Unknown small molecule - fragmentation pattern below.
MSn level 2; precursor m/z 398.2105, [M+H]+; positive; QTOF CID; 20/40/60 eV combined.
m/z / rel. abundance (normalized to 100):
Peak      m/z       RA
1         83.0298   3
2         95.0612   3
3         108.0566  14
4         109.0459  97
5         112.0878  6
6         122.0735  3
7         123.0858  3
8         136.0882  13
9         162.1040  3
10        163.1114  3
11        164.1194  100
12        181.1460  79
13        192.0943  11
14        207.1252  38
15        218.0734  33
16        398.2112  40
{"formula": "C20H24FN7O", "smiles": "Cn1cc(N2CCCC(NC(=O)Nc3ccnn3Cc3ccc(F)cc3)C2)cn1", "name": "3-{1-[(4-fluorophenyl)methyl]-1H-pyrazol-5-yl}-1-[1-(1-methyl-1H-pyrazol-4-yl)piperidin-3-yl]urea"}
